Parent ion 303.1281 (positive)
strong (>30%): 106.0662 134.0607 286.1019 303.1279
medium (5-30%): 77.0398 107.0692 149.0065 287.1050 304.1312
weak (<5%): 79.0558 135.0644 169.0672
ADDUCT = [M+H]+
FORMULA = C15H18N4OS
FRAGMENTS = 286.1019 C15H16N3OS+, 149.0065 C8H5OS+, 134.0607 C8H8NO+, 106.0662 C7H8N+, 79.0558 C6H7+, 77.0398 C6H5+
NEUTRAL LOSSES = H3N (ammonia) to 286.1019
SMILES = NC(=O)c1ccc(CSc2nnc3n2CCCCC3)cc1
INSTRUMENT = Bruker timsTOF Pro 2
COLLISION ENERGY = stepped 20/40/60 eV
CCS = 166.0
